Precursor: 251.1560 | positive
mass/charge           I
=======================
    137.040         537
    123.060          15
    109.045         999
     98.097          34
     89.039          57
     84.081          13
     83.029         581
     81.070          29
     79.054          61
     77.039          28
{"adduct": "[M+H]+", "formula": "C14H19FN2O", "fragments": "137.040 C8H6FO+; 109.045 C7H6F+; 79.054 C6H7+", "diagnostic_ions": "109.045 = fluorobenzyl; 77.039 = phenyl", "groups": "amide, secondary amine, benzene ring, piperidine, aryl fluoride", "smiles": "Cc1ccc(C(=O)NCC2CCCCN2)c(F)c1", "instrument": "Bruker timsTOF Pro 2", "collision_energy": "60 eV", "ccs": "159.1"}
